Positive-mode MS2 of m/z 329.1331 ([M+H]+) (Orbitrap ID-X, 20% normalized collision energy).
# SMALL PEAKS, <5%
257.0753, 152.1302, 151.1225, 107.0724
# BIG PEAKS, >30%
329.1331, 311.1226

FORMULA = C15H21FN2O3S
SMILES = c1c(F)cccc1S(=O)(=O)N1CCN(CC(O)C2CC2)CC1
